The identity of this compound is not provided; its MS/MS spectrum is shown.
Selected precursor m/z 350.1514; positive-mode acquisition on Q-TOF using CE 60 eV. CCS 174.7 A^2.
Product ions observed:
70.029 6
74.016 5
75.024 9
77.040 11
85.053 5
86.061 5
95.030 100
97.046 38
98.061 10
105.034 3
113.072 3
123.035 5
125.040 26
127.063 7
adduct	[M+H]+
formula	C17H20FN3O4
smiles	CC(C)c1nnc(C2COCCN2C(=O)COc2ccc(F)cc2)o1
